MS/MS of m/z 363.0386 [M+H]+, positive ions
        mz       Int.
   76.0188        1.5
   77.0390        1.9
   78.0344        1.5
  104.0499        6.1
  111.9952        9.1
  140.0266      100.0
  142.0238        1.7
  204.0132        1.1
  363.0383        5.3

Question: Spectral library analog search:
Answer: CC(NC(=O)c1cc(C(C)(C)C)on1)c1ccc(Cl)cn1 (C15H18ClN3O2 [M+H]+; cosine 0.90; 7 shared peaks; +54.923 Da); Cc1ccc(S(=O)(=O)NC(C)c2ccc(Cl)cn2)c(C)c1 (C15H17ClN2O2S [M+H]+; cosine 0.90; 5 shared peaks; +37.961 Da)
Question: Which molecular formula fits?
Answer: C14H13ClF2N2O3S
Question: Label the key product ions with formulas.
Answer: 140.0266 C7H7ClN+, 111.9952 C5H3ClN+, 104.0499 C7H6N+
Question: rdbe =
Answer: 8
Question: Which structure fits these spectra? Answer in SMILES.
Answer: CC(NS(=O)(=O)c1ccccc1OC(F)F)c1ccc(Cl)cn1
Question: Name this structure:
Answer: N-[(1S)-1-(5-chloropyridin-2-yl)ethyl]-2-(difluoromethoxy)benzene-1-sulfonamide
Question: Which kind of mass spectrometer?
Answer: Bruker timsTOF Pro 2
Question: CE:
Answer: 20/40/60 eV combined
Question: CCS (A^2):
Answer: 172.2
